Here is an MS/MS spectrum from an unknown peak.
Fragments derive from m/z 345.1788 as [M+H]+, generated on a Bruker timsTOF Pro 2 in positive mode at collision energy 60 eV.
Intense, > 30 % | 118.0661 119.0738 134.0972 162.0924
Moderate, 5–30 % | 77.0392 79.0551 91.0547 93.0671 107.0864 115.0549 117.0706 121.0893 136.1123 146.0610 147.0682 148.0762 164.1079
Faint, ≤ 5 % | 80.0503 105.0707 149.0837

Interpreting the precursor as [M+H]+ gives M = 345.1788 - 1.0073, i.e. 344.1715 Da.
50 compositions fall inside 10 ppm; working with C17H23F3N2O2 (+1.0 ppm; RDBE 6).
Product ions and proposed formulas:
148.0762 C9H10NO+, loss of C8H14F3NO
147.0682 C9H9NO+, loss of C8H15F3NO
136.1123 C9H14N+, loss of C8H10F3NO2
117.0706 C6H10FO+, loss of C11H14F2N2O
115.0549 C6H8FO+, loss of C11H16F2N2O
Give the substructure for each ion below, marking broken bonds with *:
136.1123 *c1ccc(C(C)C)nc1C
Correct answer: Cc1nc(C(C)C)ccc1C(=O)N1CCC(CO)(C(F)(F)F)CC1 with formula C17H23F3N2O2
